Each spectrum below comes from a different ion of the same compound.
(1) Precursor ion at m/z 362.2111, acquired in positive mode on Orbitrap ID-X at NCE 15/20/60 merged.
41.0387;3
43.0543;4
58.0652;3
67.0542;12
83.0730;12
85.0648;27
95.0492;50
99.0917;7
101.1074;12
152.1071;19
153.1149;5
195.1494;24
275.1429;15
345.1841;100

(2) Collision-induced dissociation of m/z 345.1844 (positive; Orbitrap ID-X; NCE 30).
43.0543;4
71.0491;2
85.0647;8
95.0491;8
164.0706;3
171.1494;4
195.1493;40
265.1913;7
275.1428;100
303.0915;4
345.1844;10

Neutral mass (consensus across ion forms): 344.1773 from 362.2111 as [M+NH4]+, 344.1771 from 345.1844 as [M+H]+
FORMULA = C16H28N2O4S
FRAGMENTS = from the [M+H]+ precursor, 275.1428 C12H23N2O3S+; 265.1913 C15H25N2O2+; 195.1493 C11H19N2O+; 95.0491 C6H7O+; 85.0647 C5H9O+
SMILES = CC(C)C(=O)N1CCCN(C(=O)C2(S(C)(=O)=O)CCCC2)CC1
